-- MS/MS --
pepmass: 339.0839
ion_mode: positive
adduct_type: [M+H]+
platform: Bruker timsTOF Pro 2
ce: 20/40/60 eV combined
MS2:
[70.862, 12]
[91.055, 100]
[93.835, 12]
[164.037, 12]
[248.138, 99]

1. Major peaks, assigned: 91.055 C7H7+
2. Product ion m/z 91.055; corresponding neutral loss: C8H12N2O3S2
3. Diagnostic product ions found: 91.055 = benzyl/tropylium
4. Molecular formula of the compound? C15H18N2O3S2
5. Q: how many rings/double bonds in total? 8
6. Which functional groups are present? amide, sulfonamide, benzene ring, thiophene
7. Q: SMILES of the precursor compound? CNS(=O)(=O)c1csc(C(=O)N(C)Cc2ccccc2C)c1
8. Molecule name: N-methyl-N-[(2-methylphenyl)methyl]-4-(methylsulfamoyl)thiophene-2-carboxamide
